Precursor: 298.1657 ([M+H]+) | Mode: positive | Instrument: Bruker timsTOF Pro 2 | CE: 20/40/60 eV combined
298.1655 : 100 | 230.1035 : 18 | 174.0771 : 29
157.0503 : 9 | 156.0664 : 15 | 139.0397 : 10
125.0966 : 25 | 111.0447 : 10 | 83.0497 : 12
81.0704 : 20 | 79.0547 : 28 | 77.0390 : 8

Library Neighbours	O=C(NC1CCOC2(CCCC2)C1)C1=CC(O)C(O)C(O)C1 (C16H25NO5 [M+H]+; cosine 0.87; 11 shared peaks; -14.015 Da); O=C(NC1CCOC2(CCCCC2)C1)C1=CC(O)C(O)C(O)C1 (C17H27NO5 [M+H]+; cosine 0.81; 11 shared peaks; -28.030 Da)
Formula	C15H23NO5
Smiles	O=C(NC1CCOC2(CCC2)C1)C1=CC(O)C(O)C(O)C1
